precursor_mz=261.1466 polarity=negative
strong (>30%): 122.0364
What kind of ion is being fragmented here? [M-H]-. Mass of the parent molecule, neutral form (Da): 262.1542. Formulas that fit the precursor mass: C12H18N6O (-1.3 ppm), C11H22N2O5 (+3.8 ppm), C12H23FN2OS (+9.0 ppm); 11 CHNOPSFCl formulas within 10 ppm. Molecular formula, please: C12H18N6O. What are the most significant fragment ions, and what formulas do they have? 122.0364 C5H4N3O-. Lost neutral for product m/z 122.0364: C7H13N3. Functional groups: urea; pyrazole. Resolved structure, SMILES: c1(NC(=O)Nc2[nH]ncc2C)cnn(CC(C)C)c1. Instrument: Bruker timsTOF Pro 2. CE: 40 eV.
